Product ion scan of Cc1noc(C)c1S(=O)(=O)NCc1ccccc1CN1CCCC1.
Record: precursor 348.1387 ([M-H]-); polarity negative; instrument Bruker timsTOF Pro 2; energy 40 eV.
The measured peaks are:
>30%: 175.0183
5-30%: 63.9629, 77.9636, 96.0459, 84.0456
Collision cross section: 182.6
